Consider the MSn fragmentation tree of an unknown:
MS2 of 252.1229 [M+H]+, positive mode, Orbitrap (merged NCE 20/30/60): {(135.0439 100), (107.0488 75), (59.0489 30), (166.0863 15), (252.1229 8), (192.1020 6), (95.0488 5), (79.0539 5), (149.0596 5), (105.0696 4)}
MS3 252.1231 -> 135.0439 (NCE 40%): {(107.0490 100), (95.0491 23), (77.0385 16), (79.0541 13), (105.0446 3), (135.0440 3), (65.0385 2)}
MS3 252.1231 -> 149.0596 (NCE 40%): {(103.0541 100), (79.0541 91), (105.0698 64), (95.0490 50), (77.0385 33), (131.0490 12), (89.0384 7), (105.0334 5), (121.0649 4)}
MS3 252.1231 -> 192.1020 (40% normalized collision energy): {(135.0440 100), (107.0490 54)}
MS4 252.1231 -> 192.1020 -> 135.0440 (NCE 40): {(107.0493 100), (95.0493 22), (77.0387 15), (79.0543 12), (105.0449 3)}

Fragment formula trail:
C13H18NO4+ -(C5H11NO2)-> C8H7O2+
C13H18NO4+ -(C4H9NO2)-> C9H9O2+
C13H18NO4+ -(C2H4O2)-> C11H14NO2+ -(C3H7N)-> C8H7O2+
1. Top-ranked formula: C13H17NO4
2. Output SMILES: COC(C)C(=O)N(C)Cc1ccc(C(=O)O)cc1
